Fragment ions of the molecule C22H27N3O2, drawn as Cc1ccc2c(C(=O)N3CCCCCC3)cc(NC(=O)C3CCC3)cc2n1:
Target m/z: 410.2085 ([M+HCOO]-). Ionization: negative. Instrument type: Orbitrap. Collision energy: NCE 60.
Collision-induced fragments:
+++ (30-100%) at m/z 44.998, 336.172, 364.203.
++ (5-30%) at m/z 282.161.
+ (0-5%) at m/z 157.077, 211.088, 238.075, 280.146.
